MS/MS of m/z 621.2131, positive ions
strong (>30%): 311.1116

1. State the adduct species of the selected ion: [2M+H]+
2. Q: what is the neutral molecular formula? C14H13F3N4O
3. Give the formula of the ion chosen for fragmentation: C28H27F6N8O2+
4. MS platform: Bruker timsTOF Pro 2
5. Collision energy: 20 eV
